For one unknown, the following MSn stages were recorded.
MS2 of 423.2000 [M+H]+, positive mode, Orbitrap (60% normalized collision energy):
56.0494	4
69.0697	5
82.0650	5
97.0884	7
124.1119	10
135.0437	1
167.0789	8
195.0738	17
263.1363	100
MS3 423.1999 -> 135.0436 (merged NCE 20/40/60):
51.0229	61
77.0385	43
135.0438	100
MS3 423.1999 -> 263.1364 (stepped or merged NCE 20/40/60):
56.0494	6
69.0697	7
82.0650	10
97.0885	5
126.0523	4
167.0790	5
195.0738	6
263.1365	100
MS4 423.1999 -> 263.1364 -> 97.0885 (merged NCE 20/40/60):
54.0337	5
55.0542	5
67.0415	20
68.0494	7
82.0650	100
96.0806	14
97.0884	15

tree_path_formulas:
C21H26F3N4O2+ -(C9H8N2O)-> C12H18F3N2O+ -(C6H7F3NO)-> C6H11N+
formula	C21H25F3N4O2
smiles	Cc1nc2ccccc2c(=O)n1CC1CCN(C2CCN(CC(F)(F)F)C2=O)CC1
